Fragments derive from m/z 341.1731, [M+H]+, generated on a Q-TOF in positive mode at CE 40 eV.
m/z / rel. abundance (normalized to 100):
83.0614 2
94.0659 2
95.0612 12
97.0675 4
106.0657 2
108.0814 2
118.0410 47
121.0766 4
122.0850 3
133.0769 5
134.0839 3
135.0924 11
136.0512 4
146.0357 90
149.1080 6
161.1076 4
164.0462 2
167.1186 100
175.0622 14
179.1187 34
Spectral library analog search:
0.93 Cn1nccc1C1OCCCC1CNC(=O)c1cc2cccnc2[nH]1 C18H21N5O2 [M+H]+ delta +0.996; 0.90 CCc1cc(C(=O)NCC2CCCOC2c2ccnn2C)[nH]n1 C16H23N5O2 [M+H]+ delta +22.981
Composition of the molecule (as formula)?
C17H20N6O2
Molecular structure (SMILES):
Cn1nccc1C1OCCCC1CNC(=O)c1ccc2nc[nH]c2n1
